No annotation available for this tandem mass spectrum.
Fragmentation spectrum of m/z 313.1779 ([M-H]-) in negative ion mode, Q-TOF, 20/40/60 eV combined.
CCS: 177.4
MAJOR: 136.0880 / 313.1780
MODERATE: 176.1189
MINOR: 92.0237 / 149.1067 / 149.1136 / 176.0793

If [M-H]- is correct, the neutral compound is 313.1779 + 1.0073 = 314.1852 Da.
Formula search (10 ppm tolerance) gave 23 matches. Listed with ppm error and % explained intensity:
C16H22N6O -1.1 ppm, 100%
C8H24ClFN10 -2.0 ppm, 96%
C15H26N2O5 +3.2 ppm, 96%
C13H23FN6O2 -4.7 ppm, 100%
C14H27N4O2P -6.3 ppm, 98%
Parsimony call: C16H22N6O (-1.1 ppm, RDBE 9) beats C13H23FN6O2, which covers the fragments equally but needs more heteroatom kinds.
So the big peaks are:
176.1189 C10H14N3-, loss of C6H7N3O
149.1067 C9H13N2-, loss of C7H8N4O
136.0880 C7H10N3-, loss of C9H11N3O
Bond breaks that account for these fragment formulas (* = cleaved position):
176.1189 *CCC(*)Nc1ccnc(C(C)C)n1
136.0880 *Nc1ccnc(C(C)C)n1
Best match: CC(C)c1nccc(NC2CCC(=O)NC2c2cnn(C)c2)n1 [C16H22N6O]
